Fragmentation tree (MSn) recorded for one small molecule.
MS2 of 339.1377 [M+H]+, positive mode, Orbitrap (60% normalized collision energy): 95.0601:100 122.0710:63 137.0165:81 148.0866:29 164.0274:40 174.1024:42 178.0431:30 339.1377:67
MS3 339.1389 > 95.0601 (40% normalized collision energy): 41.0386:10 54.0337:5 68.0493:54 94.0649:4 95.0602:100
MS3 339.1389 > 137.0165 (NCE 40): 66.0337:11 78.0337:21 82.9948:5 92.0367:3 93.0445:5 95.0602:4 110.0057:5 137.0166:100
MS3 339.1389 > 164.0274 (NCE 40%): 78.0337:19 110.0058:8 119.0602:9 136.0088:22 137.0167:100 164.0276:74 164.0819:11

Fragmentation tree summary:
C17H19N6S+ -(C12H12N4S)-> C5H7N2+
C17H19N6S+ -(C11H14N4)-> C6H5N2S+
C17H19N6S+ -(C10H13N3)-> C7H6N3S+
1. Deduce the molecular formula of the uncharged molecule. C17H18N6S
2. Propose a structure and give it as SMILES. Cc1cncnc1N1CC2CN(c3nc4cnccc4s3)CC2C1
